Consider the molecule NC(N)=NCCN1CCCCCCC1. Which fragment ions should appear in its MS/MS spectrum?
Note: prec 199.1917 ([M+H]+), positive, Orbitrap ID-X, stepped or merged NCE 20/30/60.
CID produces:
[44.049, 20][C2H6N+] [55.054, 31][C4H7+] [56.049, 5][C3H6N+] [58.065, 11][C3H8N+] [72.081, 23][C4H10N+] [86.071, 61][C3H8N3+] [140.143, 100][C9H18N+] [199.192, 43][C10H23N4+]
